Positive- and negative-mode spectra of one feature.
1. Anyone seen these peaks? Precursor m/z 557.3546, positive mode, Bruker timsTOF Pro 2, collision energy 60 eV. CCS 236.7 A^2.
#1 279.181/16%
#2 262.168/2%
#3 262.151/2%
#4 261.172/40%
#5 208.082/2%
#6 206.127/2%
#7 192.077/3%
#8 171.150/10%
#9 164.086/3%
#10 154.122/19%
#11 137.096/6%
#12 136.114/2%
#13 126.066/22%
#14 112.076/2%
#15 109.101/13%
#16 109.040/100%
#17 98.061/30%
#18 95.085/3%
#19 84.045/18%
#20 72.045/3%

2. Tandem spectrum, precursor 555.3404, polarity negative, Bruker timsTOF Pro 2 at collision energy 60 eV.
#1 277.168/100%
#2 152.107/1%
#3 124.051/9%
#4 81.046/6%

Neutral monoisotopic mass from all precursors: 278.1737 from 557.3546 as [2M+H]+; 278.1738 from 555.3404 as [2M-H]-.
Neutral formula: C14H22N4O2. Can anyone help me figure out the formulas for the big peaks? from the [2M+H]+ precursor, 126.066 C5H8N3O+; 109.101 C8H13+; 109.040 C5H5N2O+; 98.061 C5H8NO+; 84.045 C4H6NO+. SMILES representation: Cc1c[nH]nc1C(=O)NC1CCC(=O)NC1C(C)(C)C.
